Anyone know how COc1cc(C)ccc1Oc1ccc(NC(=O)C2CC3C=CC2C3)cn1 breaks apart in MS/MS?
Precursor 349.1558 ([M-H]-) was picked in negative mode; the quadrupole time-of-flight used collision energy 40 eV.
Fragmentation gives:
{283.1089   100 C16H15N2O3- | 268.0853   21 C15H12N2O3- | 267.0769   6 C15H11N2O3- | 241.0628   13 C13H9N2O3- | 229.0970   2 C13H13N2O2- | 197.0710   2 C12H9N2O- | 162.0434   48 C8H6N2O2- | 161.0354   4 C8H5N2O2- | 146.0490   11 C8H6N2O- | 135.0204   19 C6H3N2O2- | 108.0325   3 C5H4N2O-}
